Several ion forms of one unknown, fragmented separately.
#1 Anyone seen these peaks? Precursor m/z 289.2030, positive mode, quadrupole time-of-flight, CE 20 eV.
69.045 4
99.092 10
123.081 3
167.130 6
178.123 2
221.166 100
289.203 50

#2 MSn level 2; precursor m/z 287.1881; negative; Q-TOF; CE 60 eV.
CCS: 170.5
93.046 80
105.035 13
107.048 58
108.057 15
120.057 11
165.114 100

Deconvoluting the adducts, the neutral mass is 288.1957 from 289.2030 as [M+H]+, 288.1954 from 287.1881 as [M-H]-.
{"formula": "C16H24N4O", "fragments": "from the [M+H]+ precursor, 221.166 C13H21N2O+, 167.130 C8H15N4+, 123.081 C8H11O+, 99.092 C5H11N2+, 69.045 C3H5N2+", "smiles": "CN1CCN(C(=O)CC2=CCCCC2)CC1c1ncc[nH]1"}
